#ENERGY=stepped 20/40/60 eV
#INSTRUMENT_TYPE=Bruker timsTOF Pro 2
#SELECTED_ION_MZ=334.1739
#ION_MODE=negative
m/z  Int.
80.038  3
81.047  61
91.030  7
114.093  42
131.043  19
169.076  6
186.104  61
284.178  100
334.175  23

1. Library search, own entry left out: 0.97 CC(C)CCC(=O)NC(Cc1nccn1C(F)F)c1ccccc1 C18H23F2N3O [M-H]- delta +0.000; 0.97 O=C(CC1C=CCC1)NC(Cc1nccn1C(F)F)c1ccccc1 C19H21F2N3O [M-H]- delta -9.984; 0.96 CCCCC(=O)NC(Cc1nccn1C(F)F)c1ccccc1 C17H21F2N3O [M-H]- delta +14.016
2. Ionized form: [M-H]-
3. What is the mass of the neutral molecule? 335.1809
4. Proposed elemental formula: C18H23F2N3O
5. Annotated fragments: 284.178 C17H22N3O-, 186.104 C11H12N3-, 169.076 C11H9N2-, 131.043 C5H5F2N2-, 114.093 C6H12NO-, 91.030 C5H3N2-
6. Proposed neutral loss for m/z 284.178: CF2
7. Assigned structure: CC(C)(C)CC(=O)NC(Cc1nccn1C(F)F)c1ccccc1
